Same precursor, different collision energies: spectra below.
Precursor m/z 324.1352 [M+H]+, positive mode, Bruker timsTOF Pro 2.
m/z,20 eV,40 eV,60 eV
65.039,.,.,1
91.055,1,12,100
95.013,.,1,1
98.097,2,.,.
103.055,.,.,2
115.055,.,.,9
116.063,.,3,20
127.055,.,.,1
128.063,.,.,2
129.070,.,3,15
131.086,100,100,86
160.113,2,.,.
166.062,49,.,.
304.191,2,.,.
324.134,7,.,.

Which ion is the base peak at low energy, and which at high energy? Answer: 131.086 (C10H11+) and 91.055 (C7H7+), respectively.
fragments: 166.062 C7H8N3O2+, 131.086 C10H11+, 129.070 C10H9+, 116.063 C9H8+, 91.055 C7H7+
formula: C18H17N3O3
smiles: O=C(NCc1noc(-c2ccco2)n1)C1CCCc2ccccc21
name: N-{[5-(furan-2-yl)-1,2,4-oxadiazol-3-yl]methyl}-1,2,3,4-tetrahydronaphthalene-1-carboxamide
